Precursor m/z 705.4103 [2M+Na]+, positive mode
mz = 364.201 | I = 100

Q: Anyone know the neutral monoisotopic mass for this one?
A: 341.2103
Q: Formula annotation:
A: C20H27N3O2
Q: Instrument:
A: Bruker timsTOF Pro 2
Q: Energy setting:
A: 60 eV
Q: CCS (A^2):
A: 256.8
